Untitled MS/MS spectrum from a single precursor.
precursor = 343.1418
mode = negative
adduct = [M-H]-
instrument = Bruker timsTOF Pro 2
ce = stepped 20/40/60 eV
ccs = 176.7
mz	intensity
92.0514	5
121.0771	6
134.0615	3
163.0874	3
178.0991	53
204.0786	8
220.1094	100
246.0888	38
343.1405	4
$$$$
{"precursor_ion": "C17H19N4O4-", "formula": "C17H20N4O4", "smiles": "O=C(CNC(=O)NCc1ccco1)NCc1cccc(NC(C)=O)c1"}
